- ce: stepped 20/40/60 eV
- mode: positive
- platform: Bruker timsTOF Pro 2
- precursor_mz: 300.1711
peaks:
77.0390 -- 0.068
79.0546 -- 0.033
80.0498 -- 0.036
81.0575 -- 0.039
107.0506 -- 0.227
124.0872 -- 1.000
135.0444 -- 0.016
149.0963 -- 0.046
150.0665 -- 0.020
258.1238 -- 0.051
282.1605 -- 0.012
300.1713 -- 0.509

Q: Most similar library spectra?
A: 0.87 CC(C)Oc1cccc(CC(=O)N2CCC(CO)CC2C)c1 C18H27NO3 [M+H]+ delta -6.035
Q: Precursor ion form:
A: [M+H]+
Q: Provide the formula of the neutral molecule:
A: C17H21N3O2
Q: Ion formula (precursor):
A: C17H22N3O2+
Q: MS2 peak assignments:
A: 124.0872 C6H10N3+, 107.0506 C7H7O+, 77.0390 C6H5+
Q: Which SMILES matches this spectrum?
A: c1(CC(=O)Nc2cc(C)c(C)nn2)cccc(OC(C)C)c1
